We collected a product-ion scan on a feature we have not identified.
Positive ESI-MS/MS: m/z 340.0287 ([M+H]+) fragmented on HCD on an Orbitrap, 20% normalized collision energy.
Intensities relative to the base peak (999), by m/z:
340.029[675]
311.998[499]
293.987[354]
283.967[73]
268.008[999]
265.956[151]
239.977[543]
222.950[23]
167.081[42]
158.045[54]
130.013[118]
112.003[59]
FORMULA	C13H14BrN3O3
SMILES	CCOc1nc(C(=O)N(CC)c2ccc(Br)cn2)co1
